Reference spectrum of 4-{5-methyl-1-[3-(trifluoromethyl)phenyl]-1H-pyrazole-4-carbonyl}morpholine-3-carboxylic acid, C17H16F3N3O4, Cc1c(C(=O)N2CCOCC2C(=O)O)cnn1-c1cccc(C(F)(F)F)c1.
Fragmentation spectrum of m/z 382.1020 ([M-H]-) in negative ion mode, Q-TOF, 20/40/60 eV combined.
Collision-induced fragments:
over 30%: 160.0375,225.0641 [C11H8F3N2-],269.0542,338.1118 [C16H15F3N3O2-]
5 to 30%: 165.0458 [C11H5N2-],185.0521 [C11H6FN2-],382.1026 [C17H15F3N3O4-]
up to 5%: 120.0243,153.0667,177.0638,251.0440 [C12H6F3N2O-]
